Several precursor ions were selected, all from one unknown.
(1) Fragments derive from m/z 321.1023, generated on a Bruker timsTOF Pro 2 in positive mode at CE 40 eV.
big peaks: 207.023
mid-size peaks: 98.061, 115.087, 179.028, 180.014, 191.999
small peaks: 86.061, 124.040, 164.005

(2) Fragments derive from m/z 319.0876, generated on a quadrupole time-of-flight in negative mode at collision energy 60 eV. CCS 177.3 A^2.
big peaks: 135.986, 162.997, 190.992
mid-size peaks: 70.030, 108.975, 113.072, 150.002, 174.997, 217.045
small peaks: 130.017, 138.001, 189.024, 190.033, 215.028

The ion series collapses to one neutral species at 320.0950 from 321.1023 as [M+H]+; 320.0949 from 319.0876 as [M-H]-.
1. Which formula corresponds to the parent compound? C14H16N4O3S
2. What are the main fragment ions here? from the [M-H]- precursor, 217.045 C11H9N2OS-; 190.992 C8H3N2O2S-; 162.997 C7H3N2OS-; 113.072 C5H9N2O-; 70.030 C3H4NO-
3. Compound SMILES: COc1ccc2nc(NC(=O)N3CCC(C(N)=O)C3)sc2c1
